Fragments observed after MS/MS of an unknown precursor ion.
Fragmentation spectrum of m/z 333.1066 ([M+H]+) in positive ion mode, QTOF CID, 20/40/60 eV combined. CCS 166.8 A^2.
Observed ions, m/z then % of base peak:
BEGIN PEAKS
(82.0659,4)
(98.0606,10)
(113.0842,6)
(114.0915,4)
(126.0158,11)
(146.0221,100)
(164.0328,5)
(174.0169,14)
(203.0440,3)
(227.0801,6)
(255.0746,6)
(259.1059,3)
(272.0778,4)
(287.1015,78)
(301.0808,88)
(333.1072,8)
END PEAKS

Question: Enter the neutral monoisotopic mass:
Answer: 332.0984
Question: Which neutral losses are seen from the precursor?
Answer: CH4O (methanol) to 301.0808, CH2O2 (formic acid (or H2O + CO)) to 287.1015
Question: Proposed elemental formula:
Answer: C14H15F3N2O4
Question: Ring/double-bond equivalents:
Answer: 7
Question: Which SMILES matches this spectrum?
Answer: COCC1(C(=O)O)CCCN1C(=O)c1ccc(C(F)(F)F)cn1
